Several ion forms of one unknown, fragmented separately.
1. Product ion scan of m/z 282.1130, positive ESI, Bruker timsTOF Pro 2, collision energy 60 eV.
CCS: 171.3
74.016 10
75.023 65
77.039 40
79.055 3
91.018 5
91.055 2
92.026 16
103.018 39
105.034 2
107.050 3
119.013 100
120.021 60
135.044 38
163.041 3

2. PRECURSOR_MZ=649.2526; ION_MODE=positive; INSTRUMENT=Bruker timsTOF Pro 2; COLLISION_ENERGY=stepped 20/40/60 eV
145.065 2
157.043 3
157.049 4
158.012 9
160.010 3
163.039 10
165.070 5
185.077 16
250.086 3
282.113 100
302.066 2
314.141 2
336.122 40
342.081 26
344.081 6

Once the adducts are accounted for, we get 313.1319 from 282.1130 as [M+H-CH3OH]+, 313.1317 from 649.2526 as [2M+Na]+.
Elemental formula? C18H19NO4. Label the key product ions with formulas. from the [2M+Na]+ precursor, 336.122 C18H19NNaO4+; 282.113 C17H16NO3+; 163.039 C9H7O3+. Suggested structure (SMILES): COC(=O)c1cccc(C(=O)Nc2cccc(C(C)OC)c2)c1.
